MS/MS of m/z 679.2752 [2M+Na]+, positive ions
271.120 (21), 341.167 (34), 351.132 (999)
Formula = C18H20N2O4
Fragments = 351.132 C18H20N2NaO4+
Smiles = c1(OCC)ccc(N2CC(C(=O)NCc3ccco3)CC2=O)cc1
Instrument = Bruker timsTOF Pro 2
Collision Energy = 40 eV
Ccs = 261.1
